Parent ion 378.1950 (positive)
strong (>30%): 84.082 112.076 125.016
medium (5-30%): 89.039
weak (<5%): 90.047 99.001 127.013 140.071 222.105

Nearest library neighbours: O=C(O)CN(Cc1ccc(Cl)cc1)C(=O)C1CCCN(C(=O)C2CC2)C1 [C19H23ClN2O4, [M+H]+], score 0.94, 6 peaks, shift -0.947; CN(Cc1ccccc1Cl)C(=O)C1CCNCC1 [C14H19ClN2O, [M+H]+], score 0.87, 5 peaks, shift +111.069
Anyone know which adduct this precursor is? [M+H]+
Formulas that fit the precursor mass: C16H29FN3O4P (-0.7 ppm), C13H27F4N5OS (+1.3 ppm), C20H28ClN3O2 (+1.9 ppm); 57 CHNOPSFCl formulas within 10 ppm
Neutral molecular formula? C20H28ClN3O2
Top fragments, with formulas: 125.016 C7H6Cl+, 112.076 C6H10NO+, 89.039 C7H5+, 84.082 C5H10N+
Hydrogen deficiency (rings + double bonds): 8
Deduced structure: O=C(CN1CCCCC1=O)NCC1CCN(Cc2ccccc2Cl)CC1
Give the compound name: N-({1-[(2-chlorophenyl)methyl]piperidin-4-yl}methyl)-2-(2-oxopiperidin-1-yl)acetamide
Instrument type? Bruker timsTOF Pro 2
Collision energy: 60 eV
Collision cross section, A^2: 184.3
